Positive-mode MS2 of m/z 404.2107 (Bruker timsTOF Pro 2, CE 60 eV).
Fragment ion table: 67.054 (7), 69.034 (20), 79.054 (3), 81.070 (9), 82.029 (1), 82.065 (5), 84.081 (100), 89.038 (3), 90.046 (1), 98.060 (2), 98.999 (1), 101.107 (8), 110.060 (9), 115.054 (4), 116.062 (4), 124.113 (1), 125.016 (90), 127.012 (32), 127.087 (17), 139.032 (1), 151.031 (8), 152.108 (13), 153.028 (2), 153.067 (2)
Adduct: [M+H]+
Neutral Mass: 403.2027
Precursor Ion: C22H31ClN3O2+
Diagnostic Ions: 125.016 = chlorobenzyl; 84.081 = tetrahydropyridinium (piperidine type)
Formula: C22H30ClN3O2
Groups: amide; urea; benzene ring; piperidine; aryl chloride
Smiles: O=C(NCC1(c2cccc(Cl)c2)CCCC1)NC1CCN(C(=O)C2CC2)CC1
